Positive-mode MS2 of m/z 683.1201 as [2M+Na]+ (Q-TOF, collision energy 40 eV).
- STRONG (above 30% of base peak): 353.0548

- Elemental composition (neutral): C14H13F3N2O2S
- Ring/double-bond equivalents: 8
